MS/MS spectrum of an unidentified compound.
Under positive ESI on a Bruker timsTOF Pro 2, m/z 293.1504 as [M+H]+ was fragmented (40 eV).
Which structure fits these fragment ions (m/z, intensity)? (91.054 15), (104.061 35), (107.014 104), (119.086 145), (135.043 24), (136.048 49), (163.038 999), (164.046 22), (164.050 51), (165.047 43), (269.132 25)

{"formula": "C15H20N2O4", "groups": "amide, benzene ring", "name": "2-[(2,3-dihydro-1,4-benzodioxin-6-yl)formamido]-N-ethyl-N-methylpropanamide", "smiles": "CCN(C)C(=O)C(C)NC(=O)c1ccc2c(c1)OCCO2"}
